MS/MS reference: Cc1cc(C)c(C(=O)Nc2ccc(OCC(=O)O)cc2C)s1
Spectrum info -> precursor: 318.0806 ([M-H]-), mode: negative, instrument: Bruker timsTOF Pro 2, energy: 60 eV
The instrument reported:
70.995 26
78.034 4
92.051 34
107.038 16
107.052 6
111.027 100
120.045 87
121.053 78
122.061 8
134.025 49
148.040 71
245.051 4
